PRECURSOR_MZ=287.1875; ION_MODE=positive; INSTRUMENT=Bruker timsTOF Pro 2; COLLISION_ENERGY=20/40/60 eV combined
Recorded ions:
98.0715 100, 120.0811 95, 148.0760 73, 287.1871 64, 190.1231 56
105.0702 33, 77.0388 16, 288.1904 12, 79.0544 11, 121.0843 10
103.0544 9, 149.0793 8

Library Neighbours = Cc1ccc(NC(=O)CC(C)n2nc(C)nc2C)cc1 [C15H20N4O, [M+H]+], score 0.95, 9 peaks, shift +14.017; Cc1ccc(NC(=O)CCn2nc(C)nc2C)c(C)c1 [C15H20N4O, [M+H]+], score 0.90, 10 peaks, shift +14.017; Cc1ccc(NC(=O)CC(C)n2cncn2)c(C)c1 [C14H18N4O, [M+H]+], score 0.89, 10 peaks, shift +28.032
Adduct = [M+H]+
Formula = C16H22N4O
Groups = amide, benzene ring
Smiles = c1cc(C)cc(C)c1NC(=O)CC(C)n1nc(C)nc1C
